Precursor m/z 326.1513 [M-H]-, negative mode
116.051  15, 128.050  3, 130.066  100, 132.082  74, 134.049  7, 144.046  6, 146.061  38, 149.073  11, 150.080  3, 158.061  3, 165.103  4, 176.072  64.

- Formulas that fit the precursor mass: C18H21N3O3 (+0.9 ppm), C12H27Cl2N5O (-2.1 ppm), C17H26ClNO3 (-4.7 ppm), C11H26FN5OS2 (+7.0 ppm); 37 CHNOPSFCl formulas within 10 ppm
- Identify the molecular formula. C18H21N3O3
- Index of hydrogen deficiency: 10
- Connectivity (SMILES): Cc1nn(C)c(C)c1CC(=O)N1CC(CC(=O)O)c2ccccc21
- Instrument: Bruker timsTOF Pro 2
- Which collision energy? 40 eV
- Collision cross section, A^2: 176.2
